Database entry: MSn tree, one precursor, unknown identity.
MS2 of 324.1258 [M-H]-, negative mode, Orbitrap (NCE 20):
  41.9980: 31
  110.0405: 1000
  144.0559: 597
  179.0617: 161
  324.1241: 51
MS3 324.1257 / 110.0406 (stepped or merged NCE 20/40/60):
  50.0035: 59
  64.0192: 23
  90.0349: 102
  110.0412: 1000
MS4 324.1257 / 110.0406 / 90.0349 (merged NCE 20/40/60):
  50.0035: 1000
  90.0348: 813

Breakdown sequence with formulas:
C17H15FN5O-, minus C11H10N4O gives C6H5FN-, minus FH gives C6H4N-
Question: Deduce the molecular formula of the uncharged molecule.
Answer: C17H16FN5O
Question: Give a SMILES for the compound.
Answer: O=C(NCCn1ccc(-c2ccccn2)n1)Nc1ccc(F)cc1
